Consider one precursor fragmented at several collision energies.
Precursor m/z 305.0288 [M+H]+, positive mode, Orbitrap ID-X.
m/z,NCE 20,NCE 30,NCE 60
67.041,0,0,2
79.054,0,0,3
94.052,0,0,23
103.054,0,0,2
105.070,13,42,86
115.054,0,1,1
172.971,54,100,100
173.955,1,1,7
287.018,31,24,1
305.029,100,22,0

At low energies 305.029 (C14H14BrN2O+) dominates the spectrum; 172.971 (C5H6BrN2+) does so at high energies.
{"fragments": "287.018 C14H12BrN2+, 172.971 C5H6BrN2+, 105.070 C8H9+, 94.052 C5H6N2+", "formula": "C14H13BrN2O", "smiles": "Cc1ccccc1CC(=O)Nc1ccc(Br)cn1"}
